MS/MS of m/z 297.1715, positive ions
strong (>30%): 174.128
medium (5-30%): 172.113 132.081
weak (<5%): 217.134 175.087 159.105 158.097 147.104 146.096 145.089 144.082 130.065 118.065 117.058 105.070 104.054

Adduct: [M+H]+
Neutral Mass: 296.1637
Formula: C17H20N4O
Groups: amide, aniline nitrogen, benzene ring, pyrrolidine
Smiles: C(=O)(NC(C)c1cccc(N2CCCC2)c1)c1cnccn1
Instrument: Bruker timsTOF Pro 2
Collision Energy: 40 eV
Ccs: 178.0
